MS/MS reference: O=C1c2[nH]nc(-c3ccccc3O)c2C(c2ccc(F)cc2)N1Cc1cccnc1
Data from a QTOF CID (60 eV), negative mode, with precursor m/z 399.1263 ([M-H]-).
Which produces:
mz,intensity,formula
90.0344,4,C6H4N-
95.0294,3,C6H4F-
118.0300,100,C7H4NO-
126.0356,3,
140.0506,2,
146.0410,24,C9H5FN-
235.0552,5,
235.0674,3,C15H8FN2-
263.0629,2,C16H8FN2O-
